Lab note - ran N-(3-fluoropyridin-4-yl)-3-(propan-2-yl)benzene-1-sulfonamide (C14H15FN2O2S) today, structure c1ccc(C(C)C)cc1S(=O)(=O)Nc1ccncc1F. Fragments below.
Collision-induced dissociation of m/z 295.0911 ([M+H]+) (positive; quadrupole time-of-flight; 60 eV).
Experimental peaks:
• (215.0986, 7)
• (195.0925, 5)
• (117.0708, 8)
• (115.0549, 12)
• (112.0439, 32)
• (111.0358, 4) C5H4FN2+
• (104.0622, 12) C8H8+
• (103.0547, 11) C8H7+
• (93.0450, 10) C5H5N2+
• (91.0546, 100) C7H7+
• (85.0328, 59)
• (79.0546, 5) C6H7+
• (77.0391, 17) C6H5+
